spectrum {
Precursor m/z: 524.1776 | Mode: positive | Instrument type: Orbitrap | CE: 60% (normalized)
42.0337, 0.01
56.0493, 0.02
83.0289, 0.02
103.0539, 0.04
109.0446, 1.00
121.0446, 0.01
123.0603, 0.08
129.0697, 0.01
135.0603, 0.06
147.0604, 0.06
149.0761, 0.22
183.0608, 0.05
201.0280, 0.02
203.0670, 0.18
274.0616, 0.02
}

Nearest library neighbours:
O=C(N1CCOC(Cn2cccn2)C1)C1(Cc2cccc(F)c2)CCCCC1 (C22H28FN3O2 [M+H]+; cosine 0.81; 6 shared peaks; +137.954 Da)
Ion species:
[M+H]+
Formula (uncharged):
C28H27ClF5NO
Key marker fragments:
109.0446 = fluorobenzyl
Deduced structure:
OC1(c2ccc(Cl)c(C(F)(F)F)c2)CCN(CCCC(c2ccc(F)cc2)c2ccc(F)cc2)CC1
What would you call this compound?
Penfluridol
